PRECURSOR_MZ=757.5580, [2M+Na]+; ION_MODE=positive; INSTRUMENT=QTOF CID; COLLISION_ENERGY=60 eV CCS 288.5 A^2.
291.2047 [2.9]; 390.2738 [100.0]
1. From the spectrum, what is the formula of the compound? C20H37N3O3
2. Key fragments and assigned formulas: 390.2738 C20H37N3NaO3+
3. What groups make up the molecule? amide, alcohol, urea, piperidine
4. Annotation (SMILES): OC1(CCC)CCN(C(=O)CC2CCCN(C(=O)NCC(C)C)C2)CC1
